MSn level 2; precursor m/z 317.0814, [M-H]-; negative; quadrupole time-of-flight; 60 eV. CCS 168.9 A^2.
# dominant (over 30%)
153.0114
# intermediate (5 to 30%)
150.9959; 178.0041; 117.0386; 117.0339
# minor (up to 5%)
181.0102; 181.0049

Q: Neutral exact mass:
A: 318.0884
Q: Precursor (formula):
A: C15H14ClN4O2-
Q: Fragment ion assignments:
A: 153.0114 C8H6ClO-; 150.9959 C8H4ClO-; 117.0339 C8H5O-
Q: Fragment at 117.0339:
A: C8H5O-
Q: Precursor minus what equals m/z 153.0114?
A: C7H8N4O
Q: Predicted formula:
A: C15H15ClN4O2
Q: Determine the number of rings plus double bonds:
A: 10
Q: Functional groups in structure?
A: amide; benzene ring; aryl chloride
Q: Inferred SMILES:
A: O=C(NCc1nnc2n1CCC2)C1Cc2cc(Cl)ccc2O1
